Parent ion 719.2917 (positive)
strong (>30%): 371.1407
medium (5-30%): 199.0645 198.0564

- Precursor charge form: [2M+Na]+
- Formula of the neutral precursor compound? C18H24N2O3S
- Fragment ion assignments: 198.0564 C7H13NNaO2S+
- In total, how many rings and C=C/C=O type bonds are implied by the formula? 8
- Structure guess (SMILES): CCC(CC)NC(=O)CS(=O)Cc1coc(-c2ccc(C)cc2)n1
- Instrument: Bruker timsTOF Pro 2
- CE: 40 eV
- CCS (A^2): 281.5
